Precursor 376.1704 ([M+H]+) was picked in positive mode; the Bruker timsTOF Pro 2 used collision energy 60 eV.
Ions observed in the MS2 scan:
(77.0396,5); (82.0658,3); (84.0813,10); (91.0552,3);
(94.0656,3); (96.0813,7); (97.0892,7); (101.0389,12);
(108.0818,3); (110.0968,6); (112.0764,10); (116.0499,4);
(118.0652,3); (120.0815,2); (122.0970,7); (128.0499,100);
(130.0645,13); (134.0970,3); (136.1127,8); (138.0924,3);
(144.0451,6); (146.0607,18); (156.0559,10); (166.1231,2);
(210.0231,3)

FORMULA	C19H25N3O3S
SMILES	NC1CCOC(C2CCCCN2S(=O)(=O)c2cccc3cnccc23)C1
